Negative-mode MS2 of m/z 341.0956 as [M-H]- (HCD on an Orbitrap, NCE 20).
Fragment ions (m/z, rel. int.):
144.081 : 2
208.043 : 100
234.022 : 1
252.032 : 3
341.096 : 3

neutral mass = 342.1038
candidate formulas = C10H19F5N2O3S (-2.3 ppm), C18H18N2O3S (-2.7 ppm), C14H21ClF2O5 (-4.9 ppm); 46 CHNOPSFCl formulas within 5 ppm
formula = C18H18N2O3S
precursor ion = C18H17N2O3S-
smiles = Cc1ccc(NC(=O)CS(=O)(=O)c2cn(C)c3ccccc23)cc1
